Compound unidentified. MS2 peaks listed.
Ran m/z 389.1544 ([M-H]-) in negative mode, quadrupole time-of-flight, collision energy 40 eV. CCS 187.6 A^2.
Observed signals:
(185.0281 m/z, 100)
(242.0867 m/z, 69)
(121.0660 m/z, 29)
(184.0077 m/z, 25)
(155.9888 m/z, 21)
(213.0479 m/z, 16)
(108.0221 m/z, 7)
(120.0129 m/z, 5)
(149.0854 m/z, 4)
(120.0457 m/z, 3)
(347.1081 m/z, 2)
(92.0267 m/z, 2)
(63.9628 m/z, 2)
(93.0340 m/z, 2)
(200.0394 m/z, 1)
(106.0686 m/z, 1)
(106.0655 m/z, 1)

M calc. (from [M-H]-): 389.1544 + 1.0073 = 390.1617 Da
Candidates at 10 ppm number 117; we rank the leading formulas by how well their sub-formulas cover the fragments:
C13H26N8O2S2 -0.9 ppm, 100%
C20H26N2O4S +0.9 ppm, 100%
C19H24FN4O2P -1.1 ppm, 99%
C13H21ClF2N10 +2.4 ppm, 99%
Fragment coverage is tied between C20H26N2O4S and C13H26N8O2S2; the assignment is C20H26N2O4S (+0.9 ppm, RDBE 9).
Key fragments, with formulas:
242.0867 C11H16NO3S-, loss of C9H9NO
185.0281 C8H9O3S-, loss of C12H16N2O
155.9888 C6H4O3S-, loss of C14H21N2O
121.0660 C8H9O-, loss of C12H16N2O3S
120.0129 C3H6NO2S-, loss of C17H19NO2
The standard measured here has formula C20H26N2O4S and structure C(C)CN(CC(=O)Nc1ccccc1C)S(=O)(=O)c1ccc(OCC)cc1.
